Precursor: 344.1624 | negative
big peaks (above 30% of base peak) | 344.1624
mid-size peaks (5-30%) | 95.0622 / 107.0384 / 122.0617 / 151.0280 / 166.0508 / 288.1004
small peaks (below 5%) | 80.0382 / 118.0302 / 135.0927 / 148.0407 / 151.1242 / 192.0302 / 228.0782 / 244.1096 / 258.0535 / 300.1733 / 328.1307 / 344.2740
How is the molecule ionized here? [M-H]-. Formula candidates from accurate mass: C11H29ClN5O3P (+0.1 ppm), C15H24FN3O5 (-0.9 ppm), C18H23N3O4 (+2.4 ppm), C16H28NO5P (-2.4 ppm); 47 CHNOPSFCl formulas within 10 ppm. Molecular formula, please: C18H23N3O4. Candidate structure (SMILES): C(C)c1c(C(=O)Nc2ccc(C(=O)O)c(OC)c2)cnn1C(C)(C)C. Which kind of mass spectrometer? Bruker timsTOF Pro 2. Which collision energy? stepped 20/40/60 eV. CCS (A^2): 191.1.
